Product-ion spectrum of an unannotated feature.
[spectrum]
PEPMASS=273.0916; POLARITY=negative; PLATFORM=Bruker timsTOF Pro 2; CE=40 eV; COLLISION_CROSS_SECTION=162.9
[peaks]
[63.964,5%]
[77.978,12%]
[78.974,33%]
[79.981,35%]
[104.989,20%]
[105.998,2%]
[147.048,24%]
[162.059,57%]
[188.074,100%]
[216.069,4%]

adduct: [M-H]-
neutral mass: 274.0987
fragments: 188.074 C8H14NO2S-, 162.059 C6H12NO2S-, 79.981 H2NO2S-
formula: C11H18N2O4S
smiles: CN1C(=O)CC(NS(=O)(=O)CC2CCCC2)C1=O
